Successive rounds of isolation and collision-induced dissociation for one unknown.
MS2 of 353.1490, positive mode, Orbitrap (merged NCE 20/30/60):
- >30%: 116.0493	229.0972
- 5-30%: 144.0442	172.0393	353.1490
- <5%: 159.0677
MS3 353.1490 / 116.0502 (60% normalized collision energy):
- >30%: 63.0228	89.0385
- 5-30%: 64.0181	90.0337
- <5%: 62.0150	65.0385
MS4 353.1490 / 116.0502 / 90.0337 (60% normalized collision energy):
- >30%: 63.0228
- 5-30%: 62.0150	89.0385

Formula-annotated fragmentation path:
C20H21N2O4+, minus C12H15NO4 gives C8H6N+, minus C2H2 gives C6H4N+
{"adduct": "[M+H]+", "formula": "C20H20N2O4", "smiles": "c1ccc2[nH]c(=O)cc(C(=O)N(C)CCOc3ccccc3OC)c2c1"}
